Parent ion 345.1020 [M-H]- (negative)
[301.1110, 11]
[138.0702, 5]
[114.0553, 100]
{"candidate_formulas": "C16H18N4O3S (-2.0 ppm), C10H17F3N4O6 (-2.1 ppm), C18H19ClN2O3 (+2.5 ppm); 91 CHNOPSFCl formulas within 10 ppm", "formula": "C16H18N4O3S", "fragments": "301.1110 C15H17N4OS-, 114.0553 C5H8NO2-", "smiles": "Cc1ccc(Cc2nnc(NC(=O)N3CCC(C(=O)O)C3)s2)cc1", "instrument": "Bruker timsTOF Pro 2", "collision_energy": "20/40/60 eV combined", "ccs": "189.8"}
